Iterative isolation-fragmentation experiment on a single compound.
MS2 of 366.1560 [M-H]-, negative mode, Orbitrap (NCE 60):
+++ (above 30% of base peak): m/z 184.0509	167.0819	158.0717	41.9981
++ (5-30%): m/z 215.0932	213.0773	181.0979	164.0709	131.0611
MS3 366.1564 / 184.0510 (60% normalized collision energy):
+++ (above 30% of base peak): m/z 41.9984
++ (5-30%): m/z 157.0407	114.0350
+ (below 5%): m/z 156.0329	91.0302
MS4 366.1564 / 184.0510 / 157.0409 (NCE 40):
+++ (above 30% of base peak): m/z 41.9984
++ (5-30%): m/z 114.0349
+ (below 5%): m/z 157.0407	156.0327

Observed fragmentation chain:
C19H20N5O3-, minus C9H14N2O2 gives C10H6N3O-, minus CHN gives C9H5N2O-
{"formula": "C19H21N5O3", "smiles": "O=C(CN1C(=O)NC2(CCCCC2)C1=O)Nc1cccc(-c2cn[nH]c2)c1"}
